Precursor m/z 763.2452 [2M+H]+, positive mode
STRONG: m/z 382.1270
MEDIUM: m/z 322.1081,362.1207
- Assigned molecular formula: C19H18F3NO4
- Unsaturation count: 10
- Predicted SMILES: C1Cc2cc(OCC(O)COc3cccc(C(F)(F)F)c3)ccc2NC1=O
- Which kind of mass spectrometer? Bruker timsTOF Pro 2
- Energy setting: 20/40/60 eV combined
- Collision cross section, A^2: 273.8
